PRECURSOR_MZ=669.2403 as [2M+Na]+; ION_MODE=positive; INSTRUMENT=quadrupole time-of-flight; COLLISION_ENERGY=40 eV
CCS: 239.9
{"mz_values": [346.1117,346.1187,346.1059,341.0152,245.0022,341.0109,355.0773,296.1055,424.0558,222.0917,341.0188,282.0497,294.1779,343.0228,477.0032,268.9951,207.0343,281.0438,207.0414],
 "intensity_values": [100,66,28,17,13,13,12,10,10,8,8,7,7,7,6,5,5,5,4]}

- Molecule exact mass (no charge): 323.1245
- Assigned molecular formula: C16H16F3N3O
- Best-matching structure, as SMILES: c1(-n2cncc2C(=O)N2CCCC(C(F)(F)F)C2)ccccc1
